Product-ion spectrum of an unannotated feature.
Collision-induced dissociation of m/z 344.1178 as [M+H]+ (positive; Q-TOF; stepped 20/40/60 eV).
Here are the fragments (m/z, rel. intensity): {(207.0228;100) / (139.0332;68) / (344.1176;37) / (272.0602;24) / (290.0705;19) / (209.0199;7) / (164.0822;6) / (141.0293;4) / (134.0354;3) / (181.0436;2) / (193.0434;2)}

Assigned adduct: [M+H]+. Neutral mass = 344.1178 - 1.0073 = 343.1105 Da.
Mass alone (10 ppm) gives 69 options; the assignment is C16H17N5O2S, error +0.7 ppm, RDBE 11.
Fragment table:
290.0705 C12H12N5O2S+, loss of C4H6
272.0602 C12H10N5OS+, loss of C4H8O
207.0228 C9H7N2O2S+, loss of C7H11N3
164.0822 C8H10N3O+, loss of C8H8N2OS
139.0332 C6H7N2S+, loss of C10H11N3O2
Possible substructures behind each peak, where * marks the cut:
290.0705 *n1nccc1NC(=O)c1cnc2sc(C)c(C)n2c1=O
207.0228 *C(=O)c1cnc2sc(C)c(C)n2c1=O
164.0822 *C(=O)Nc1ccnn1CC1CC1
The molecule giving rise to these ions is Cc1sc2ncc(C(=O)Nc3ccnn3CC3CC3)c(=O)n2c1C (C16H17N5O2S).
